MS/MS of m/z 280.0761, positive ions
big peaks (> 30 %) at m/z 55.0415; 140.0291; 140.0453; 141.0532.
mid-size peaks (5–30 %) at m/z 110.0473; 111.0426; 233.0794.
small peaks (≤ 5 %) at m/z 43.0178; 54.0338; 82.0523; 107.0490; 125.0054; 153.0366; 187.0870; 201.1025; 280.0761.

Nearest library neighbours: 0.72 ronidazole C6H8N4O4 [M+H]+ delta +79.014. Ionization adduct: [M+H]+. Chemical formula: C12H13N3O3S. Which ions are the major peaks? 141.0532 C5H7N3O2+; 140.0453 C5H6N3O2+; 140.0291 C7H8OS+. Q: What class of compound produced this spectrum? Organoheterocyclic compounds > Azoles > Imidazoles. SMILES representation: CSc1ccc(OCc2ncc([N+](=O)[O-])n2C)cc1. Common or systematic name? Fexinidazole. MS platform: Orbitrap ID-X. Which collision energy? NCE 30.
